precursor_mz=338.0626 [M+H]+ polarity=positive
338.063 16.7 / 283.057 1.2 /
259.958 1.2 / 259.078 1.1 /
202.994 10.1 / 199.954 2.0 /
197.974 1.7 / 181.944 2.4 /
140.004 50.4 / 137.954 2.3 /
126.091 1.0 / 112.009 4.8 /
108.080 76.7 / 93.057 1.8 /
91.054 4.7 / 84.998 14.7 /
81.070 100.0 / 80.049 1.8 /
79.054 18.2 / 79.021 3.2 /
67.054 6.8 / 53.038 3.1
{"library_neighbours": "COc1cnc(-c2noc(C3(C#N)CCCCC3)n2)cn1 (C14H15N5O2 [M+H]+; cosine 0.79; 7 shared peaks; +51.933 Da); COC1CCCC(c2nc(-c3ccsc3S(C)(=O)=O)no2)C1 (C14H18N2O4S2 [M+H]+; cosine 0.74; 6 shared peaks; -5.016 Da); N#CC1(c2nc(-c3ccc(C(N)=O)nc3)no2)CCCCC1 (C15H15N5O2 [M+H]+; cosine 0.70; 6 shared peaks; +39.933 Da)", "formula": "C14H15N3O3S2", "precursor_ion": "C14H16N3O3S2+", "fragments": "108.080 C7H10N+; 81.070 C6H9+; 79.054 C6H7+", "smiles": "CS(=O)(=O)c1sccc1-c1noc(C2(C#N)CCCCC2)n1", "instrument": "Orbitrap ID-X", "collision_energy": "NCE 20/30/60 merged"}
